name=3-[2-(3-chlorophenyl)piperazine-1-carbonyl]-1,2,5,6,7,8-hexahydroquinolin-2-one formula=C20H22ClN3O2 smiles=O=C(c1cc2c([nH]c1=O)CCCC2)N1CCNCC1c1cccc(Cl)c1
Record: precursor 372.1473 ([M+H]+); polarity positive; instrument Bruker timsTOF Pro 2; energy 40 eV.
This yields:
Big peaks, >30%: 176.0709 [C10H10NO2+]	219.1133 [C12H15N2O2+]
Mid-size peaks, 5-30%: 175.0870 [C10H11N2O+]	180.0579 [C10H11ClN+]
Small peaks, <5%: 197.0846 [C10H14ClN2+]
CCS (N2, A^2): 192.3
